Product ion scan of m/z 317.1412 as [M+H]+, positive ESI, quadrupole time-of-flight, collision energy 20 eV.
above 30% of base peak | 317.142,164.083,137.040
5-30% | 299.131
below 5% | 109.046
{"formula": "C16H17FN4O2", "fragments": "299.131 C16H16FN4O+, 137.040 C8H6FO+", "smiles": "c1c(C(=O)NC2CCN(c3cnn(C)c3)C2=O)ccc(F)c1C"}
